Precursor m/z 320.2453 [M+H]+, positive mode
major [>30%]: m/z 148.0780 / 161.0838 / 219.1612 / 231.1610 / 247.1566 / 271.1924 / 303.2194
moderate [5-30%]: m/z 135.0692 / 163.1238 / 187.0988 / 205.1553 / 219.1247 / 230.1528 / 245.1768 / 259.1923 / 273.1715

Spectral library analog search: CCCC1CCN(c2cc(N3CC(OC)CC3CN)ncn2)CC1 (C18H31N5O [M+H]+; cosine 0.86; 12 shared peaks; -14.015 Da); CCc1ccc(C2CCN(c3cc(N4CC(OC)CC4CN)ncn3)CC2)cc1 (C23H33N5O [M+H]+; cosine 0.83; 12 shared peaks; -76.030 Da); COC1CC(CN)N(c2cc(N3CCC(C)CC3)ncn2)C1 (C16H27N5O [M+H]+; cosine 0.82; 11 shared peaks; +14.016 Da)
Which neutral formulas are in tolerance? C17H29N5O (+2.5 ppm), C16H34ClN3O (-3.2 ppm), C14H33N5OS (-8.0 ppm); 7 CHNOPSFCl formulas within 10 ppm
Deduce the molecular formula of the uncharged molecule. C17H29N5O
What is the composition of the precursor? C17H30N5O+
Groups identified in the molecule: methoxy, primary amine, piperidine, pyrrolidine, pyrimidine
Structure, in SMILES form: COC1CC(CN)N(c2cc(N3CCC(C)(C)CC3)ncn2)C1
Title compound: 1-[(2S,4S)-1-[6-(4,4-dimethylpiperidin-1-yl)pyrimidin-4-yl]-4-methoxypyrrolidin-2-yl]methanamine
MS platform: Bruker timsTOF Pro 2
CE: 60 eV
Collision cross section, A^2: 183.7
